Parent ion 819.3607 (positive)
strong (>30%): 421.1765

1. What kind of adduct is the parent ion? [2M+Na]+
2. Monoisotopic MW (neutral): 398.1867
3. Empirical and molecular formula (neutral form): C20H23FN6O2
4. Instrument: Bruker timsTOF Pro 2
5. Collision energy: 40 eV
6. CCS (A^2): 278.0
